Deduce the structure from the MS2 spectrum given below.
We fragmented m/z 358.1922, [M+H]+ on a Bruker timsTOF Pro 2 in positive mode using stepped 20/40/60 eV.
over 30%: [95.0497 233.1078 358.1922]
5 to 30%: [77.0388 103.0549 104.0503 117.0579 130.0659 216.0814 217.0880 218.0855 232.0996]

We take [M+H]+, so the intact neutral weighs 358.1922 - 1.0073 = 357.1849 Da.
Only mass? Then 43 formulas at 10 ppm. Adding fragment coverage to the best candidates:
C23H23N3O +2.3 ppm, 100%
C21H28NO2P -2.4 ppm, 90%
C22H28ClNO -2.9 ppm, 90%
C15H27N5O3S +4.1 ppm, 95%
Preferred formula C23H23N3O -- +2.3 ppm, RDBE 14, strongest fragment support.
Here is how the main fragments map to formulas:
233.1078 C16H13N2+, loss of C7H11NO
232.0996 C16H12N2+, loss of C7H12NO
104.0503 C7H6N+, loss of C16H18N2O
95.0497 C6H7O+, loss of C17H17N3
77.0388 C6H5+, loss of C17H19N3O; phenyl
Q: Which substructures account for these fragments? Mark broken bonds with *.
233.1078 *Cc1cn(-c2ccccc2)nc1-c1ccccc1
232.0996 *Cc1cn(-c2ccccc2)nc1-c1ccccc1
95.0497 *C(=O)C1=CCCC1
Record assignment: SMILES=CN(Cc1cn(-c2ccccc2)nc1-c1ccccc1)C(=O)C1=CCCC1; formula=C23H23N3O
